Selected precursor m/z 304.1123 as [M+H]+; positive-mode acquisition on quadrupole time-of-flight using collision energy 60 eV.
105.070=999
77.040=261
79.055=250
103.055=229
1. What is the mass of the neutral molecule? 303.1041
2. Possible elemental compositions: C12H18FN3O3S (-0.9 ppm), C15H17N3O2S (+2.9 ppm), C9H17ClF3N5O (-7.7 ppm), C7H16ClF2N7O2 (+9.3 ppm); 44 CHNOPSFCl formulas within 10 ppm
3. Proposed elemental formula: C15H17N3O2S
4. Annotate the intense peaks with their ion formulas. 105.070 C8H9+; 79.055 C6H7+; 77.040 C6H5+
5. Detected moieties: lactam; thioether; benzene ring
6. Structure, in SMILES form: Cc1ccc(CSc2nnc(CN3CCCC3=O)o2)cc1
